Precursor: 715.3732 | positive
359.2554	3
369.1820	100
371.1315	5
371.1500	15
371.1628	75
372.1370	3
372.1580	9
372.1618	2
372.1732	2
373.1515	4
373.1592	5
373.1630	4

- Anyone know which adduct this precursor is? [2M+Na]+
- Uncharged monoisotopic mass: 346.1926
- Which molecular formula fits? C16H30N2O4S
- Annotate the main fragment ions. 369.1820 C16H30N2NaO4S+
- MS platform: Bruker timsTOF Pro 2
- Which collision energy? 20 eV
- Collision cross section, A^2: 267.5
